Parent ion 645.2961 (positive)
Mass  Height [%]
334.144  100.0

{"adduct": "[2M+Na]+", "formula": "C16H22FNO4", "instrument": "Bruker timsTOF Pro 2", "collision_energy": "20 eV", "ccs": "237.0"}
